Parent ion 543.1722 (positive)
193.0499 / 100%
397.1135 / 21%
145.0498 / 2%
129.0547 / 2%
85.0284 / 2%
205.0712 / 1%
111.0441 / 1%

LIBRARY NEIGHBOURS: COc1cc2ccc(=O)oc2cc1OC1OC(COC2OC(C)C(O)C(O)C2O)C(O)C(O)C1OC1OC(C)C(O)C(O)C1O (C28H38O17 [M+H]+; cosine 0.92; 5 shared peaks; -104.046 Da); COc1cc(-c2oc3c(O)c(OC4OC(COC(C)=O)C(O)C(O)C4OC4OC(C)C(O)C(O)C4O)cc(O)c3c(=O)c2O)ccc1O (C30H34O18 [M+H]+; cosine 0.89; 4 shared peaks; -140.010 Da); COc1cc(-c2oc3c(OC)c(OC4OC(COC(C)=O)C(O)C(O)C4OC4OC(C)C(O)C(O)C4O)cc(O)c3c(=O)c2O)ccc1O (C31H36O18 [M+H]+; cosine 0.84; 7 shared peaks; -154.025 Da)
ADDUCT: [M+H]+
NEUTRAL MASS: 542.1636
FORMULA: C24H30O14
FRAGMENTS: 397.1135 C18H21O10+, 193.0499 C10H9O4+
NEUTRAL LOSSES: C6H10O4 (an anhydro-deoxyhexose) to 397.1135
CLASS: Coumarins and derivatives / Coumarin glycosides
SMILES: COc1cc2ccc(=O)oc2cc1OC1OC(COC2OC(C)C(O)C(O)C2O)C(O)C(OC(C)=O)C1O
INSTRUMENT: Orbitrap ID-X
COLLISION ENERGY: 15% (normalized)
